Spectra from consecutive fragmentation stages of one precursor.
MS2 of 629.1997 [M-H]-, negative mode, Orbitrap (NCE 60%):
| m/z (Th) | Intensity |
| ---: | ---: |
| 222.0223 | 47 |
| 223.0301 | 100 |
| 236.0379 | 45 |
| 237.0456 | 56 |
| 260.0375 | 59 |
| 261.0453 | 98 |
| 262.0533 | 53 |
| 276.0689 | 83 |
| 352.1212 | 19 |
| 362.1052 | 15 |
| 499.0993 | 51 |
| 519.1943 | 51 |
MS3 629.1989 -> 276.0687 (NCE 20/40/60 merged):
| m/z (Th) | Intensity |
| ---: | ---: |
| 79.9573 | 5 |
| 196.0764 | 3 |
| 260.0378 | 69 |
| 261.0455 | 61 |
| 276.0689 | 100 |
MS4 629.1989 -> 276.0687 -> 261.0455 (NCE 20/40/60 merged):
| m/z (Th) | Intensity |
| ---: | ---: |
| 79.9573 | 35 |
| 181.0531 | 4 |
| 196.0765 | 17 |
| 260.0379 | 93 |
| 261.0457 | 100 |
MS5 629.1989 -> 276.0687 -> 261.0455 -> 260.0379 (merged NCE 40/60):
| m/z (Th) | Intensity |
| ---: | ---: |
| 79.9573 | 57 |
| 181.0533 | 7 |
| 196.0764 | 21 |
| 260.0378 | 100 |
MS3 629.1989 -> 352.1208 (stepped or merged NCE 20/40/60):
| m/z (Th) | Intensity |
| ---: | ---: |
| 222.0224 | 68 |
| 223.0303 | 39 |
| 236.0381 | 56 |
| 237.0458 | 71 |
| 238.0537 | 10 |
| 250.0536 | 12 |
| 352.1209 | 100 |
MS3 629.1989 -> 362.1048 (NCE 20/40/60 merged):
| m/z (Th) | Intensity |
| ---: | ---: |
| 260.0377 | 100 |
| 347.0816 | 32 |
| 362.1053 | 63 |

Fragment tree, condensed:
C31H37N2O8S2- -(C17H23NO5S)-> C14H14NO3S- -(CH3)-> C13H11NO3S- -(H)-> C13H10NO3S-
formula: C31H38N2O8S2
smiles: CCN1C(=CC=CC2=[N+](CCCCCC(=O)O)c3ccc(S(=O)(=O)O)cc3C2(C)C)C(C)(C)c2cc(S(=O)(=O)[O-])ccc21
